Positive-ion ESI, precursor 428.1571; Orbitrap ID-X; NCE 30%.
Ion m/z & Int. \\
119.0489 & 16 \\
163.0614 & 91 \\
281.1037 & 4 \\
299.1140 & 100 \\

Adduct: [M+H]+
Formula: C20H21N5O6
Precursor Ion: C20H22N5O6+
Fragments: 281.1037 C15H13N4O2+, 163.0614 C7H7N4O+, 119.0489 C8H7O+
Groups: carboxylic acid, amide, guanidine, benzene ring
Smiles: NC1=NC(=O)C2C(CCc3ccc(C(=O)NC(CCC(=O)O)C(=O)O)cc3)=CN=C2N1
Name: Pemetrexed (disodium hemipenta
